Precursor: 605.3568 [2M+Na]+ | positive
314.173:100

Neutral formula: C17H25NO3. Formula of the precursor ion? C34H50N2NaO6+. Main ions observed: 314.173 C17H25NNaO3+. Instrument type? Bruker timsTOF Pro 2. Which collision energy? 40 eV. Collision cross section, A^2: 249.3.
